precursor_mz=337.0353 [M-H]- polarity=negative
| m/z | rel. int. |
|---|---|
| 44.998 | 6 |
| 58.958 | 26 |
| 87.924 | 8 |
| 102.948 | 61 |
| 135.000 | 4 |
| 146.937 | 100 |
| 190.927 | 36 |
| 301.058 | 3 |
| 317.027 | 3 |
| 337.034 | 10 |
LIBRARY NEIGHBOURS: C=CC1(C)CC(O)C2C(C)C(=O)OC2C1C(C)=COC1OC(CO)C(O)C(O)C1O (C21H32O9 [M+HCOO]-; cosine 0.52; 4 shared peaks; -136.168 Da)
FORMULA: C16H10ClF3N2O
INSTRUMENT: Orbitrap ID-X
COLLISION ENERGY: merged NCE 20/30/60
